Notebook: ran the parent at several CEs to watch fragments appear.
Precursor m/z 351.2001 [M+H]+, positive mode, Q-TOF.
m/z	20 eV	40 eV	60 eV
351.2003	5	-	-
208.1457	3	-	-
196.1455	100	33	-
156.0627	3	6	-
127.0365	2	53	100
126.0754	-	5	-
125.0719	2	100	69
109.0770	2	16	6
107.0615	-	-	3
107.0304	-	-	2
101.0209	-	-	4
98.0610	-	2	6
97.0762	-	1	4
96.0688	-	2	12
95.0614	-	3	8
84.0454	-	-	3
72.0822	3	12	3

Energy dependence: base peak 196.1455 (C10H18N3O+) at low CE -> 127.0365 (C7H5F2+) at high CE.
Question: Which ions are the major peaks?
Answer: 196.1455 C10H18N3O+, 127.0365 C7H5F2+, 125.0719 C6H9N2O+, 96.0688 C5H8N2+, 72.0822 C4H10N+
Question: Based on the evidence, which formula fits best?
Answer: C18H24F2N4O
Question: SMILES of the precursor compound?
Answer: CCN1CCOC(CNCc2ccc(F)c(F)c2)C1c1cnn(C)c1
